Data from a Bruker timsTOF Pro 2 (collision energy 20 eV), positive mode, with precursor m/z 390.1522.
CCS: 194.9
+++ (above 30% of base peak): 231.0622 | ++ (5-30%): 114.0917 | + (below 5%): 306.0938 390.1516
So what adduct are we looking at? [M+H]+
Exact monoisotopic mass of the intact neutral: 389.1439
Identify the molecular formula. C21H21F2NO4
Product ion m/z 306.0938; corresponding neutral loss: C5H8O
Substructures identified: carboxylic acid; amide; benzene ring; aryl fluoride
Candidate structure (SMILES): Cc1cc(F)ccc1-c1ccc(C(=O)N(CC(=O)O)C2CCOCC2)cc1F
